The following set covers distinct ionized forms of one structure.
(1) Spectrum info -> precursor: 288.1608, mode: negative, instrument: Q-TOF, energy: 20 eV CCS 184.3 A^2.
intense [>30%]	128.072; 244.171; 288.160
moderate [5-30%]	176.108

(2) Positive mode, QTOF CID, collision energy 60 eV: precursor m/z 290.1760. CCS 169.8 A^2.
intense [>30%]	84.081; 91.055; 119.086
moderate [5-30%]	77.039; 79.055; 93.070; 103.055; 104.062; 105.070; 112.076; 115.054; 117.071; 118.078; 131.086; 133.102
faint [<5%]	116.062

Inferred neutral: 289.1681 from 288.1608 as [M-H]-, 289.1687 from 290.1760 as [M+H]+
1. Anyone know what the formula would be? C17H23NO3
2. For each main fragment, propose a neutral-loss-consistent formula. from the [M-H]- precursor, 244.171 C16H22NO-, 176.108 C11H14NO-, 128.072 C6H10NO2-
3. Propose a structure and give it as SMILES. Cc1cc(C)cc(CCC(=O)N2CCCC(C(=O)O)C2)c1
4. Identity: 1-[3-(3,5-dimethylphenyl)propanoyl]piperidine-3-carboxylic acid
